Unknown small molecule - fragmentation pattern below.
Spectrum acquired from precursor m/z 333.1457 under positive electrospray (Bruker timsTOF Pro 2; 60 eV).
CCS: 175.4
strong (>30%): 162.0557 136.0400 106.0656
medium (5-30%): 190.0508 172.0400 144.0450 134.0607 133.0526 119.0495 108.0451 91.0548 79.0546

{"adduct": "[M+H]+", "formula": "C17H20N2O5", "smiles": "CC1Oc2c(cccc2C(=O)N2CCCC(C)(C(=O)O)C2)NC1=O", "name": "3-methyl-1-(2-methyl-3-oxo-3,4-dihydro-2H-1,4-benzoxazine-8-carbonyl)piperidine-3-carboxylic acid"}
